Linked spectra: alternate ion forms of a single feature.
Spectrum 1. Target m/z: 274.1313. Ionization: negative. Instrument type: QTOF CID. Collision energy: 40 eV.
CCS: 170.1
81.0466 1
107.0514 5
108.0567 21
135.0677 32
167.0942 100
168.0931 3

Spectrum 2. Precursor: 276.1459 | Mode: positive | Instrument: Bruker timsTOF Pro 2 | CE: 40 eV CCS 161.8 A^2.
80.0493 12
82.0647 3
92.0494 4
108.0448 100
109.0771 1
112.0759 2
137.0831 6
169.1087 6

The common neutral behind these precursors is 275.1386 from 274.1313 as [M-H]-; 275.1386 from 276.1459 as [M+H]+.
- What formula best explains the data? C13H17N5O2
- What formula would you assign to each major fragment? from the [M+H]+ precursor, 169.1087 C7H13N4O+, 137.0831 C6H9N4+, 108.0448 C6H6NO+, 92.0494 C6H6N+, 80.0493 C5H6N+
- Propose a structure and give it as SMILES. COC1CN(C(=O)c2cc[nH]c2C)CC1c1c[nH]nn1
- What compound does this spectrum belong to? 4-[(3S,4S)-4-methoxy-1-(2-methyl-1H-pyrrole-3-carbonyl)pyrrolidin-3-yl]-1H-1,2,3-triazole
